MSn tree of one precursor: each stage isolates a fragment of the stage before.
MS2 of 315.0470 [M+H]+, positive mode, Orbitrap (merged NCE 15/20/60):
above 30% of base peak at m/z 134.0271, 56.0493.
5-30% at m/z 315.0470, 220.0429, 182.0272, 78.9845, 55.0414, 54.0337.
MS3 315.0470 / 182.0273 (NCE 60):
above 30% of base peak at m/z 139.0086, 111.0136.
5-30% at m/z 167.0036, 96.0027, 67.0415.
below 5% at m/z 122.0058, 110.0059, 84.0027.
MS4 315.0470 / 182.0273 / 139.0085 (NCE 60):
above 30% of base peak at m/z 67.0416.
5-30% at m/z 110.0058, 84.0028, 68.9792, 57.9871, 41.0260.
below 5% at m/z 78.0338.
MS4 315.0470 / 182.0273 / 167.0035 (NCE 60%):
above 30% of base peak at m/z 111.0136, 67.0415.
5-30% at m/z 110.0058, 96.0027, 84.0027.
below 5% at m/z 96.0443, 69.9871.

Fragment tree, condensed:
C12H15N2O4S2+, minus C4H7NO2S gives C8H8NO2S+, minus C2H3O gives C6H5NOS+
C12H15N2O4S2+, minus C4H7NO2S gives C8H8NO2S+, minus CH3 gives C7H5NO2S+
Which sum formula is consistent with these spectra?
C12H14N2O4S2
Which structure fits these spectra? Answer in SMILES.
COc1cccc2sc(OC3CN(S(C)(=O)=O)C3)nc12
